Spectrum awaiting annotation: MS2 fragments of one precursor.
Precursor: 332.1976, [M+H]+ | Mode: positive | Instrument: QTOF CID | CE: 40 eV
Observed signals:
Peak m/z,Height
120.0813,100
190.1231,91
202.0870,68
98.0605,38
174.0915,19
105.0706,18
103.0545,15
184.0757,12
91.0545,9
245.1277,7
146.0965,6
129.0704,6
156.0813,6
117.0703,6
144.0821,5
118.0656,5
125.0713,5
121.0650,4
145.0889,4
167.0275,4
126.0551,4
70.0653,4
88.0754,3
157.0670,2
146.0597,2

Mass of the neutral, [M+H]+ basis: 332.1976 - 1.0073 = 331.1903 Da
With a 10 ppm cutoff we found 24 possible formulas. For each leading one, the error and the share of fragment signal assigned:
C11H25N9OS +0.1 ppm, 87%
C18H25N3O3 +2.2 ppm, 99%
C11H22FN9O2 +6.9 ppm, 92%
C13H23F2N7O -8.7 ppm, 94%
C23H25NO -9.9 ppm, 80%
Top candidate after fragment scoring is C18H25N3O3 at +2.2 ppm with RDBE 8.
Annotated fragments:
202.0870 C12H12NO2+, loss of C6H14N2O
190.1231 C12H16NO+, loss of C6H10N2O2
174.0915 C11H12NO+, loss of C7H14N2O2
120.0813 C8H10N+, loss of C10H16N2O3
105.0706 C8H9+, loss of C10H17N3O3
103.0545 C8H7+, loss of C10H19N3O3
98.0605 C5H8NO+, loss of C13H18N2O2
Observed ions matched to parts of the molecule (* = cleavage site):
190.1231 *C(CN1CCOCC1)c1ccccc1
120.0813 *CC(N*)c1ccccc1
105.0706 *CC(*)c1ccccc1
103.0545 *CC(*)c1ccccc1
Hence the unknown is O1CCN(CC(NC(=O)C2CC(=O)N(C)C2)c2ccccc2)CC1, corresponding to C18H25N3O3.
